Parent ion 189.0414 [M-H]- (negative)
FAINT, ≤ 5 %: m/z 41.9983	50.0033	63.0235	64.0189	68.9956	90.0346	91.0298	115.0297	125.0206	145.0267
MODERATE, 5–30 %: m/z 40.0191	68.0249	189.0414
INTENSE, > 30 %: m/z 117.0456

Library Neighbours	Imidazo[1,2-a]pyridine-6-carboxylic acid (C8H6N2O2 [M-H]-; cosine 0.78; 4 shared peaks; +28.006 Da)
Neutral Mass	190.0491
Formula	C8H6N4O2
Fragments	68.0249 C2H2N3-
Smiles	O=C(O)c1cncc(-n2ccnn2)c1
Instrument	Orbitrap ID-X, MSn scans merged into one pseudo-MS2
Collision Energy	stepped or merged NCE 15/20/40/60
